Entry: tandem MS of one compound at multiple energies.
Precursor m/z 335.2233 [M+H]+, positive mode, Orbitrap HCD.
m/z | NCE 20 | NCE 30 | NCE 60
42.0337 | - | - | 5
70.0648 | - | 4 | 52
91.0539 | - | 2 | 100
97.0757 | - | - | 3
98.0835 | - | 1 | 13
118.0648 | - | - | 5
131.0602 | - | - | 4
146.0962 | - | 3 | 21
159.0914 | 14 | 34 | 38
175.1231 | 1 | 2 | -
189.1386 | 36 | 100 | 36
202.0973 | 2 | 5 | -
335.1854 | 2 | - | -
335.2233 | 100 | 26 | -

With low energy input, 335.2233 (C21H27N4+) is the prominent product ion; with high energy input, 91.0539 (C7H7+) is.
FRAGMENTS	189.1386 C12H17N2+, 159.0914 C10H11N2+, 146.0962 C10H12N+, 98.0835 C5H10N2+, 91.0539 C7H7+, 70.0648 C4H8N+
FORMULA	C21H26N4
SMILES	CCn1c(CN2CCN(Cc3ccccc3)CC2)nc2ccccc21
NAME	2-[(4-benzylpiperazin-1-yl)methyl]-1-ethylbenzimidazole
